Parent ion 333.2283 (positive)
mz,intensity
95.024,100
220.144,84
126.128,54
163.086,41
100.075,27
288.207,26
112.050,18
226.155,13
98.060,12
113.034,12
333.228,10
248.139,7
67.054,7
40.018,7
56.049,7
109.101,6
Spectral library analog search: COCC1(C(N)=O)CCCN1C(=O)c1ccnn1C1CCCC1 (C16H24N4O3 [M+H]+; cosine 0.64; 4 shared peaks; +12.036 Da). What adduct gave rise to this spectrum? [M+H]+. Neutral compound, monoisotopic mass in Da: 332.2212. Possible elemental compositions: C18H28N4O2 (-0.6 ppm), C18H36OS2 (+0.8 ppm), C13H29ClN8 (+2.0 ppm), C11H25FN10O (+4.0 ppm), C15H29FN4O3 (-4.0 ppm); 8 CHNOPSFCl formulas within 5 ppm. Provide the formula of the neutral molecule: C18H28N4O2. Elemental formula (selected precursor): C18H29N4O2+. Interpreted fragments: 288.207 C17H26N3O+, 220.144 C12H18N3O+, 163.086 C9H11N2O+, 126.128 C8H16N+, 112.050 C4H6N3O+, 100.075 C5H10NO+, 98.060 C5H8NO+, 95.024 C4H3N2O+. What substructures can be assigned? amide, pyrazole. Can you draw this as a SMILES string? C1CC(C)(C)CCC1(NC(=O)c1ccnn1C1CCCC1)C(N)=O. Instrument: Orbitrap ID-X, MSn scans merged into one pseudo-MS2. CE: NCE 20/30/40/60 merged.
